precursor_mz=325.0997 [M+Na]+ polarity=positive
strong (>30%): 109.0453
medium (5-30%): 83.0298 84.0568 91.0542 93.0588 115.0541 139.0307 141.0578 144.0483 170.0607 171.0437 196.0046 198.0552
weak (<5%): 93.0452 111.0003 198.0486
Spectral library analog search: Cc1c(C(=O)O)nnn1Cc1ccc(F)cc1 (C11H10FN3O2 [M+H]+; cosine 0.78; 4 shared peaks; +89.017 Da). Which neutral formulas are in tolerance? C13H19FN2O3S (+1.4 ppm), C11H24FO4PS (-4.0 ppm), C11H23ClO7 (-9.1 ppm); 49 CHNOPSFCl formulas within 10 ppm. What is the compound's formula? C13H19FN2O3S. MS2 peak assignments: 196.0046 C6H7NNaO3S+, 144.0483 C6H10NOS+, 109.0453 C7H6F+, 91.0542 C7H7+, 84.0568 C5H8O+. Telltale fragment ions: 109.0453 = fluorobenzyl; 91.0542 = benzyl/tropylium. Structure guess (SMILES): c1cc(CS(=O)(=O)NC(C)(C)C(=O)N(C)C)ccc1F. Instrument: Bruker timsTOF Pro 2. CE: 60 eV. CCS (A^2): 172.1.
